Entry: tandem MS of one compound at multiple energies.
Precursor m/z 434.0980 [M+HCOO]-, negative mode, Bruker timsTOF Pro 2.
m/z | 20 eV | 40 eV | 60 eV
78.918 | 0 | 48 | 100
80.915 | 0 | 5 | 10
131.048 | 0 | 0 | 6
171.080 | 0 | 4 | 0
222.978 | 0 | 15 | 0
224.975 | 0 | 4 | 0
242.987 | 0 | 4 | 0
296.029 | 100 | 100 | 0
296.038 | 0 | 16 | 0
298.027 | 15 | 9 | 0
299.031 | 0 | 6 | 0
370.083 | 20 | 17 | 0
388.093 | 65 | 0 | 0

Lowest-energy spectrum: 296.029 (C13H15BrNO2-) on top. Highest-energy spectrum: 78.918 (Br-) on top.
FRAGMENTS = 388.093 C20H23BrNO2-; 370.083 C20H21BrNO-; 296.029 C13H15BrNO2-; 222.978 C10H8BrO-; 78.918 Br-
FORMULA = C20H24BrNO2
SMILES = Cc1cc(CCC(=O)NC(C)C(O)Cc2ccccc2)ccc1Br
NAME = 3-(4-bromo-3-methylphenyl)-N-(3-hydroxy-4-phenylbutan-2-yl)propanamide
